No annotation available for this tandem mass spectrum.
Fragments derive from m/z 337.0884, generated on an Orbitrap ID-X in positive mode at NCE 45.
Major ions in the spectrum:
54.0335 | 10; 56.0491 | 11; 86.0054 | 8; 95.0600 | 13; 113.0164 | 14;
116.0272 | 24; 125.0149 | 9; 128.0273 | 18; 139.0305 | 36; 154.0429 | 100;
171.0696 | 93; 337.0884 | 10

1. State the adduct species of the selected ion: [M+H]+
2. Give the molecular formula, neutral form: C15H17ClN4OS
3. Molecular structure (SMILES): Cc1nnc(N2CC(NC(=O)CCc3cccc(Cl)c3)C2)s1
